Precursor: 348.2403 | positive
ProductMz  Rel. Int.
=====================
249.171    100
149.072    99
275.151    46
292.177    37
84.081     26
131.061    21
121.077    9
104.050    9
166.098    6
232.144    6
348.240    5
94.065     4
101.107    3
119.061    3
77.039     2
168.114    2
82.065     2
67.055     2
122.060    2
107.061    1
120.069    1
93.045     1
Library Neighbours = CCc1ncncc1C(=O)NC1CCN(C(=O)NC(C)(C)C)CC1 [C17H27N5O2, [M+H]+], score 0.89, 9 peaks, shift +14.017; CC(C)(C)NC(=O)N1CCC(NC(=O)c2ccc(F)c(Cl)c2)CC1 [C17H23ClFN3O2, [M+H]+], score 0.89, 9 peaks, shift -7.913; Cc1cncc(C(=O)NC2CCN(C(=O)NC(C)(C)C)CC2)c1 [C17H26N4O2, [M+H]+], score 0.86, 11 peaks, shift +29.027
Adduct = [M+H]+
Formula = C18H29N5O2
Precursor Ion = C18H30N5O2+
Fragments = 292.177 C14H22N5O2+; 275.151 C14H19N4O2+; 249.171 C13H21N4O+; 149.072 C8H9N2O+; 84.081 C5H10N+
Diagnostic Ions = 84.081 = tetrahydropyridinium (piperidine type)
Groups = amide, urea, piperidine, pyrimidine
Smiles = C(C)(C)(C)NC(=O)N1CCC(NC(=O)c2cncnc2C(C)C)CC1
Instrument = Bruker timsTOF Pro 2
Collision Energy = stepped 20/40/60 eV
Ccs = 188.9
